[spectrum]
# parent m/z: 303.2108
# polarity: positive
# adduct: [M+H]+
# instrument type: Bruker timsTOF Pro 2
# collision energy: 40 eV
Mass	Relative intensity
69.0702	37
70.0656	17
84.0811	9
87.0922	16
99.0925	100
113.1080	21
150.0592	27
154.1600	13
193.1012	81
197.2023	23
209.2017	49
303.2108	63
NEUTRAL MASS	302.2028
FRAGMENTS	209.2017 C13H25N2+, 197.2023 C12H25N2+, 150.0592 C5H12NO2S+, 113.1080 C6H13N2+, 99.0925 C5H11N2+, 87.0922 C4H11N2+, 70.0656 C4H8N+, 69.0702 C5H9+
FORMULA	C15H30N2O2S
RDBE	2
SMILES	CS(=O)(=O)CCN1CCN(CC2CCCCCC2)CC1
